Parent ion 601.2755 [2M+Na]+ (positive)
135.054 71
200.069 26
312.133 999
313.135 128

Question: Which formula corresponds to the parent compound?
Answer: C15H19N3O3
Question: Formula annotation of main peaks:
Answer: 312.133 C15H19N3NaO3+
Question: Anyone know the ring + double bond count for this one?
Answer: 8
Question: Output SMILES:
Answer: CC(C)Oc1ccc(-c2nonc2NC(=O)C(C)C)cc1
Question: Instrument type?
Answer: Bruker timsTOF Pro 2
Question: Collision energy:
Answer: 20/40/60 eV combined
Question: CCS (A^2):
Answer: 269.0
